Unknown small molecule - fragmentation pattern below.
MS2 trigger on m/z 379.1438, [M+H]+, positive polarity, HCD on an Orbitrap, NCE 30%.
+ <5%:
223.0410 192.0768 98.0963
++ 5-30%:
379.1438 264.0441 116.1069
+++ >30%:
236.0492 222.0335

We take [M+H]+, so the intact neutral weighs 379.1438 - 1.0073 = 378.1365 Da.
formula_candidates=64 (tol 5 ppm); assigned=C17H22N4O4S; error=+0.9 ppm; rdbe=9
Annotated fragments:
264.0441 C11H10N3O3S+, loss of C6H13NO
236.0492 C10H10N3O2S+, loss of C7H13NO2
222.0335 C9H8N3O2S+, loss of C8H15NO2
116.1069 C6H14NO+, loss of C11H9N3O3S
This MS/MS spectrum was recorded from CC1CN(C(=O)CSc2ccnc3c2c(=O)n(C)c(=O)n3C)CC(C)O1, which has the formula C17H22N4O4S.
